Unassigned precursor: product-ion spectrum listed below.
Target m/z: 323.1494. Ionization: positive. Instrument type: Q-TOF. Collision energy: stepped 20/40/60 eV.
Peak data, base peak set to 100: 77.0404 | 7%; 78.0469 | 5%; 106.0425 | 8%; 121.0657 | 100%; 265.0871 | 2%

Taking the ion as [M+H]+, the neutral mass is 323.1494 - 1.0073 = 322.1421 Da.
Formula: C18H18N4O2, -2.6 ppm, RDBE 12 (one of 40 candidates at 10 ppm).
The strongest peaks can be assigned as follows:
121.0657 C8H9O+, loss of C10H10N4O; methoxybenzyl
78.0469 C6H6+, loss of C12H13N4O2
77.0404 C6H5+, loss of C12H14N4O2; phenyl
Annotated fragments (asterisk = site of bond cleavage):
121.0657 *Cc1ccc(OC)cc1
78.0469 *c1ccc(*)cc1
77.0404 *c1ccc(*)cc1
It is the C18H18N4O2 compound drawn as C=CCN(Cc1ccc(OC)cc1)C(=O)c1cn2cccnc2n1.
